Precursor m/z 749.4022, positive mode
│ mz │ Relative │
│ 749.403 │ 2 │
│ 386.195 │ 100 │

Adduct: [2M+Na]+
Formula: C21H25N5O
Fragments: 386.195 C21H25N5NaO+
Rdbe: 12
Instrument: Bruker timsTOF Pro 2
Collision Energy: 20/40/60 eV combined
Ccs: 275.1
